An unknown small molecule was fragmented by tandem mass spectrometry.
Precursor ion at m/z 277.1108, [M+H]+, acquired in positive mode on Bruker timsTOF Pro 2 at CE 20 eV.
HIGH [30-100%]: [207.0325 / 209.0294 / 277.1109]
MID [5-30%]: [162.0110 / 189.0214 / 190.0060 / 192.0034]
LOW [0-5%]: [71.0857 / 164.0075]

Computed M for [M+H]+: 277.1108 - 1.0073 = 276.1035
Of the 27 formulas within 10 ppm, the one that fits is C15H17ClN2O (+2.1 ppm, RDBE 8).
Sub-formulas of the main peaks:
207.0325 C10H8ClN2O+, loss of C5H10
190.0060 C10H5ClNO+, loss of C5H13N
189.0214 C10H6ClN2+, loss of C5H12O
162.0110 C9H5ClN+, loss of C6H13NO
71.0857 C5H11+, loss of C10H7ClN2O
Hence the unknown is C(C)(C)C(C)NC(=O)c1cc(Cl)c2ccccc2n1, corresponding to C15H17ClN2O.
